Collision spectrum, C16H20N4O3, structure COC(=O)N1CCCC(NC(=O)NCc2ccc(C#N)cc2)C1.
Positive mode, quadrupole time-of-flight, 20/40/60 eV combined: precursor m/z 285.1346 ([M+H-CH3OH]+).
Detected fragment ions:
82.067(3)
84.081(25)
89.039(29)
100.075(2)
116.050(96)
127.087(34)
285.134(100)
